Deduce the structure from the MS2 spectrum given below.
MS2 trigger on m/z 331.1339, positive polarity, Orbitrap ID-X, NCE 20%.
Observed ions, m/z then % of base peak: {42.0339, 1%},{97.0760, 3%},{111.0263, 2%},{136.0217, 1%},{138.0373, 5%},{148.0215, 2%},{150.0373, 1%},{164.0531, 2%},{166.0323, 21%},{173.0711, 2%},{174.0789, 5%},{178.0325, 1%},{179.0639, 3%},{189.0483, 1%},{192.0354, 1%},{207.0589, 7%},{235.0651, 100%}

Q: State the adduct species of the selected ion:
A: [M+H]+
Q: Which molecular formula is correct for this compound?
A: C15H18N6OS
Q: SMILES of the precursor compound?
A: Cc1cc(C)n(C(CNC(=O)c2cn(C)nn2)c2cccs2)n1
